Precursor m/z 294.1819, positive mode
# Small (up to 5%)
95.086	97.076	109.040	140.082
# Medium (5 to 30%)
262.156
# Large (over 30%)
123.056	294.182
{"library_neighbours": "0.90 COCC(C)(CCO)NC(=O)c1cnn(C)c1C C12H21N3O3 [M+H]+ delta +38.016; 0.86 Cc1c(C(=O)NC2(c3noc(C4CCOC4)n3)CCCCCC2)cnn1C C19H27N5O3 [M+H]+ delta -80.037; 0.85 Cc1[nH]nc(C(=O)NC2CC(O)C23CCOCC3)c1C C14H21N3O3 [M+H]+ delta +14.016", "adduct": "[M+H]+", "formula": "C15H23N3O3", "fragments": "262.156 C14H20N3O2+, 140.082 C6H10N3O+, 123.056 C6H7N2O+", "neutral_losses": "CH4O (methanol) to 262.156", "smiles": "COC(=O)C1CCCCCC1NC(=O)c1cn(C)nc1C", "name": "methyl 2-(1,3-dimethyl-1H-pyrazole-4-amido)cycloheptane-1-carboxylate", "instrument": "Bruker timsTOF Pro 2", "collision_energy": "20 eV", "ccs": "167.1"}
